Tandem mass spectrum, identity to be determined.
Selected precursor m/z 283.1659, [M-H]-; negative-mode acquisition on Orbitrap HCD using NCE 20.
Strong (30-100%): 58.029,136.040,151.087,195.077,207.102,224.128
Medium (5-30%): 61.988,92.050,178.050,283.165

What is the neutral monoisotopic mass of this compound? 284.1736. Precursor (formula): C14H23N2O4-. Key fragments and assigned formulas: 224.128 C12H18NO3-; 207.102 C12H15O3-; 195.077 C9H11N2O3-; 178.050 C9H8NO3-; 151.087 C8H11N2O-; 136.040 C7H6NO2-; 92.050 C6H6N-; 58.029 C2H4NO-. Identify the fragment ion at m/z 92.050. C6H6N-. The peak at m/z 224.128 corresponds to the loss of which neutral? C2H5NO. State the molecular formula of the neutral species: C14H24N2O4. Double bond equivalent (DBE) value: 4. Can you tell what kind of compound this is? Carboxylic acids and derivatives / Amino acids, peptides, and analogues. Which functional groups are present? carboxylic acid, amide, primary amine. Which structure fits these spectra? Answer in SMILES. CCC(CC)OC1C=C(C(=O)O)CC(N)C1NC(C)=O. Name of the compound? Oseltamivir acid.
